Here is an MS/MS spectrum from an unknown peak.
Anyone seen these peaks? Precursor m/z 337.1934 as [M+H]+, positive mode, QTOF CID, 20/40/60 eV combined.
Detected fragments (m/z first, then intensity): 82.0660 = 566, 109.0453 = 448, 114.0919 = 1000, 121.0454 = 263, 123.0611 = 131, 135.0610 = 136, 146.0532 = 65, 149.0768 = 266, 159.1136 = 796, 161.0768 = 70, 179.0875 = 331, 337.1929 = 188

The [M+H]+ assignment implies a neutral mass of 337.1934 - 1.0073 = 336.1861 Da.
33 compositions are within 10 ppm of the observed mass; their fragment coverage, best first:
C18H25FN2O3 +3.6 ppm, 86%
C11H22F2N8O2 +8.2 ppm, 60%
C12H26FN6O2P +6.6 ppm, 58%
C10H24N8O5 -2.5 ppm, 44%
Taking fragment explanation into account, C18H25FN2O3 ranks highest (+3.6 ppm; RDBE 7).
Peak-by-peak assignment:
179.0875 C11H12FO+, loss of C7H14N2O2
159.1136 C7H15N2O2+, loss of C11H11FO
149.0768 C10H10F+, loss of C8H16N2O3
121.0454 C8H6F+, loss of C10H20N2O3
114.0919 C6H12NO+, loss of C12H14FNO2
109.0453 C7H6F+, loss of C11H20N2O3; fluorobenzyl
82.0660 C5H8N+, loss of C13H18FNO3
Substructures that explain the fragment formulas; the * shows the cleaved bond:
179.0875 *C1(c2ccc(F)cc2)CCOCC1
159.1136 *NC(=O)C1CC(OC)CN1C
114.0919 *C1CC(OC)CN1C
82.0660 *C1CC(*)N(C)C1
Output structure COC1CC(C(=O)NC2(c3ccc(F)cc3)CCOCC2)N(C)C1, formula C18H25FN2O3.
